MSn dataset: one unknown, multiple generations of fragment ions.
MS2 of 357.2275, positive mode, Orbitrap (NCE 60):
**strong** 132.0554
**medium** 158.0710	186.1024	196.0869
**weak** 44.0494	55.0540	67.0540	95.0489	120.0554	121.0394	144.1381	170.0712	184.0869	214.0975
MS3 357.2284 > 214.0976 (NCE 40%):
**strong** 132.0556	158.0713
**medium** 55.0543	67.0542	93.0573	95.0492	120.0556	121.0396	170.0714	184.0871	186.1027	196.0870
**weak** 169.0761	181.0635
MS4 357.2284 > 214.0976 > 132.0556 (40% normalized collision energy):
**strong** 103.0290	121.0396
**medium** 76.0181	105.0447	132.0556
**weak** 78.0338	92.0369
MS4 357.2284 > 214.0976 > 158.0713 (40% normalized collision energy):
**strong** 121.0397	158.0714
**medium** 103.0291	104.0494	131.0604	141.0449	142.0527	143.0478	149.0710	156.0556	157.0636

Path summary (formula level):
C20H29N4O2+ -(C8H17NO)-> C12H12N3O+ -(C5H6O)-> C7H6N3+
C20H29N4O2+ -(C8H17NO)-> C12H12N3O+ -(C3H4O)-> C9H8N3+
- Adduct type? [M+H]+
- Based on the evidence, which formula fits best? C20H28N4O2
- What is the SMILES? CC(C)C1CN(C(=O)C2CCN(c3ccc(C#N)cn3)CC2)CCCO1
